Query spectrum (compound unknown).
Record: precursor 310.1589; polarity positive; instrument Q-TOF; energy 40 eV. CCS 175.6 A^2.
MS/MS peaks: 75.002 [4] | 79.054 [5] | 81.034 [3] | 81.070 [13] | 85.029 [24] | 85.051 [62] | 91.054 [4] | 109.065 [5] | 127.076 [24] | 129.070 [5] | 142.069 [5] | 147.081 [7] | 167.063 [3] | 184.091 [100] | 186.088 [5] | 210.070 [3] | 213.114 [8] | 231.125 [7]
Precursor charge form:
[M+H]+
What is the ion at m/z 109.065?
C7H9O+
What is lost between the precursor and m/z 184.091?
C7H10O2
Which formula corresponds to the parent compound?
C15H23N3O2S
Rings/DBs:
6
Groups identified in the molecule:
amide
Output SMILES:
O=C(CCC1CCCO1)Nc1nnc(C2CCCCC2)s1
What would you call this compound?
N-(5-cyclohexyl-1,3,4-thiadiazol-2-yl)-3-(oxolan-2-yl)propanamide
